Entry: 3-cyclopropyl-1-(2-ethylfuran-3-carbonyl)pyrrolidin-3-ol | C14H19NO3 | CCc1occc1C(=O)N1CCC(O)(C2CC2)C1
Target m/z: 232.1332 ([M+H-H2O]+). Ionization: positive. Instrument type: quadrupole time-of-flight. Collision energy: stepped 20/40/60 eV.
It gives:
strong (>30%): 123.0448 [C7H7O2+]
medium (5-30%): 80.0267 [C5H4O+] 108.0215 [C6H4O2+] 232.1328 [C14H18NO2+]
weak (<5%): 95.0502 [C6H7O+]
Collision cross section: 156.9
